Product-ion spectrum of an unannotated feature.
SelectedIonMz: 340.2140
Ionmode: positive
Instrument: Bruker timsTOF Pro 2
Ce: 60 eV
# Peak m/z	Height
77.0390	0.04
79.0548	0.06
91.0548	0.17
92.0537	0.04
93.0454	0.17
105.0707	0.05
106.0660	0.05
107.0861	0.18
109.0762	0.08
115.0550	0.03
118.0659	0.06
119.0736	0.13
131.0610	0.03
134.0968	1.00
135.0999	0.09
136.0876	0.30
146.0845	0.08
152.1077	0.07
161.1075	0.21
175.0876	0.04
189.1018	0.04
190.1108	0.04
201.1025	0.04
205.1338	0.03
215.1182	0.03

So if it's [M+H]+, the molecule itself is 340.2140 - 1.0073 = 339.2067 Da.
Exam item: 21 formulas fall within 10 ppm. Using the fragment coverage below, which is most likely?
C16H26FN5O2 -1.0 ppm, 96%
C19H25N5O +2.4 ppm, 96%
C17H30N3O2P -2.5 ppm, 96%
Rather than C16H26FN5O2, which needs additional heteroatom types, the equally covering C19H25N5O is selected (+2.4 ppm, RDBE 10).
Fragment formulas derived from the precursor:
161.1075 C10H13N2+, loss of C9H13N3O
136.0876 C7H10N3+, loss of C12H16N2O
134.0968 C9H12N+, loss of C10H14N4O
119.0736 C8H9N+, loss of C11H17N4O
93.0454 C5H5N2+, loss of C14H21N3O
Identified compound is 2-[4-(5-tert-butylpyridine-2-carbonyl)piperazin-1-yl]-3-methylpyrazine; C19H25N5O; Cc1nccnc1N1CCN(C(=O)c2ccc(C(C)(C)C)cn2)CC1
